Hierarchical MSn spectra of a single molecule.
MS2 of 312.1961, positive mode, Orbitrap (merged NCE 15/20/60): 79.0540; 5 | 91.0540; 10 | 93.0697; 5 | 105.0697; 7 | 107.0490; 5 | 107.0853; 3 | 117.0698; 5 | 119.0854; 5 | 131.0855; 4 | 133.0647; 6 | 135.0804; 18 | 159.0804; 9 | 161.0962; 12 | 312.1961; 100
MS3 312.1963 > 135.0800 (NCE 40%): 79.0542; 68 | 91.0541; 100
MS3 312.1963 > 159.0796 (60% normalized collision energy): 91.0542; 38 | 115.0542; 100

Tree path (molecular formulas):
C20H26NO2+ -(C11H15NO)-> C9H11O+
C20H26NO2+ -(C9H15NO)-> C11H11O+
Which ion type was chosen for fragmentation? [M+H]+. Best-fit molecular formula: C20H25NO2. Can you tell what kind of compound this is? Oxosteroids. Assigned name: Dienogest. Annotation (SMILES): C1CC2=C3CCC4(C)C(CCC4(O)CC#N)C3CCC2=CC1=O.
